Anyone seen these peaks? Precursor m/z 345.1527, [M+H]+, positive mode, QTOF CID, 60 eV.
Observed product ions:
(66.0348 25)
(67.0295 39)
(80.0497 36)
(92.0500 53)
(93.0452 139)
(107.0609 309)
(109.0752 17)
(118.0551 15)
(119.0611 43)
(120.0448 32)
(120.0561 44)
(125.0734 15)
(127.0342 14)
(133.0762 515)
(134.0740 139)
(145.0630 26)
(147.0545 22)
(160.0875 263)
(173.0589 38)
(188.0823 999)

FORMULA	C18H18F2N4O
GROUPS	amide, benzene ring, pyrazole, pyrimidine, aryl fluoride
SMILES	Cc1cc(C)n2nc(C)c(C(=O)N(C)Cc3ccc(F)c(F)c3)c2n1
